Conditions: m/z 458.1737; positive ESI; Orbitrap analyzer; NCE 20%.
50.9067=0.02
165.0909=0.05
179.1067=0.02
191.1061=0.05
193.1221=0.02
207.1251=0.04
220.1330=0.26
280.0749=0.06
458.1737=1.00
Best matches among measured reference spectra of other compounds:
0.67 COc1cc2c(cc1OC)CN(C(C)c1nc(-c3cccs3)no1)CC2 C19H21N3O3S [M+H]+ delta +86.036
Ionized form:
[M+H]+
Neutral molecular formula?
C23H27N3O5S
Contained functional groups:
ester, methoxy, tertiary amine, benzene ring, thiophene, pyrimidine
Proposed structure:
CCOC(=O)c1sc2nc(CN3CCc4cc(OC)c(OC)cc4C3C)[nH]c(=O)c2c1C
